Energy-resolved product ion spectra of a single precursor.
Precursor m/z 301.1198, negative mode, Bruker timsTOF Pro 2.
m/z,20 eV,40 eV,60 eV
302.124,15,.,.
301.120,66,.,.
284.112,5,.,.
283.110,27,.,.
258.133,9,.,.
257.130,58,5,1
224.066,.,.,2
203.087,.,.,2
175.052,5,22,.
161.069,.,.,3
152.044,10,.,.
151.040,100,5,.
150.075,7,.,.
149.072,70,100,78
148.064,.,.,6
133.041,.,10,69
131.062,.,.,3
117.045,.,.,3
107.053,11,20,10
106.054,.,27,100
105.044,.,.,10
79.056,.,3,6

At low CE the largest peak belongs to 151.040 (C8H7O3-); by high CE, 106.054 (C6H6N2-) is largest.
How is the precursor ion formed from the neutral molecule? [M-H]-
Write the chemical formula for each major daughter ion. 283.110 C16H15N2O3-; 257.130 C15H17N2O2-; 175.052 C9H7N2O2-; 151.040 C8H7O3-; 149.072 C8H9N2O-; 133.041 C7H5N2O-; 106.054 C6H6N2-
MolecularFormula: C16H18N2O4
Report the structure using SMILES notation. C1=CCC(C(=O)Nc2ccc(NC(C)=O)cc2)C(C(=O)O)C1
